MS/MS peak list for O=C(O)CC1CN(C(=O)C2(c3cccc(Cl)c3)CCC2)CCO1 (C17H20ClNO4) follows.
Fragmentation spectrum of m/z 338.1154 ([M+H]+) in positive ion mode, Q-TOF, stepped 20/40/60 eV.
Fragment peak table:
# INTENSE
165.048 [C10H10Cl+]	130.078 [C10H10+]
# MODERATE
129.071 [C10H9+]	137.016 [C8H6Cl+]	125.016 [C7H6Cl+]	338.116 [C17H21ClNO4+]	115.055 [C9H7+]
# FAINT
102.047 [C8H6+]	146.082 [C6H12NO3+]	101.039 [C8H5+]	151.031 [C9H8Cl+]	127.055 [C10H7+]
CCS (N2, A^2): 172.6
